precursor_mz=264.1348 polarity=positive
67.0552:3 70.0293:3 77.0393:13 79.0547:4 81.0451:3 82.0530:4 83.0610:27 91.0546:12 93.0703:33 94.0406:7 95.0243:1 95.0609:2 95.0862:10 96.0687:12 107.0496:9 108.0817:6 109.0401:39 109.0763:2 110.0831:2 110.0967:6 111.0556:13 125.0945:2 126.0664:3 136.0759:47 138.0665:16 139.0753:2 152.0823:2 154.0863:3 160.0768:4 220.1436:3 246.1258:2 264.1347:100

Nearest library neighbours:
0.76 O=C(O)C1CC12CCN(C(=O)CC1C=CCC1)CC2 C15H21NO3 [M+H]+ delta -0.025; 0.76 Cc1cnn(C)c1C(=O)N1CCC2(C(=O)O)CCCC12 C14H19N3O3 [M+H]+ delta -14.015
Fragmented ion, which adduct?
[M+H]+
Which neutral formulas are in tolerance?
C13H17N3O3 (+2.0 ppm), C11H19F2N3S (+2.8 ppm), C12H22ClNO3 (-4.9 ppm), C8H18ClN7O (+5.3 ppm); 11 CHNOPSFCl formulas within 10 ppm
From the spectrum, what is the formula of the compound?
C13H17N3O3
Which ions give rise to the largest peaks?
138.0665 C6H8N3O+; 136.0759 C8H10NO+; 109.0401 C5H5N2O+; 93.0703 C7H9+; 83.0610 C4H7N2+
Library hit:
rac-(3aR,6aS)-1-(1-methyl-1H-imidazole-5-carbonyl)-octahydrocyclopenta[b]pyrrole-3a-carboxylic acid
Translate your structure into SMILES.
Cn1cncc1C(=O)N1CCC2(C(=O)O)CCCC12
MS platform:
Bruker timsTOF Pro 2
Which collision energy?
40 eV
CCS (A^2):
161.0
